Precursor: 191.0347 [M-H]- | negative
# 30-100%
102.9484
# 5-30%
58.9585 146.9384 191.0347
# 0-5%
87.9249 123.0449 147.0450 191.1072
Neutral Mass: 192.0423
Formula: C10H8O4
Instrument: Orbitrap ID-X
Collision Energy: 20% (normalized)
